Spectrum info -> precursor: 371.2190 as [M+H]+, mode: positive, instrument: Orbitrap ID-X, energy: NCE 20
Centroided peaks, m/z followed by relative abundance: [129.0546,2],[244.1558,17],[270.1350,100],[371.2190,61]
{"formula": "C19H26N6O2", "smiles": "N(C(=O)N1CCC(c2nnc3ccc(C4CC4)nn23)CC1)C1CCOCC1"}
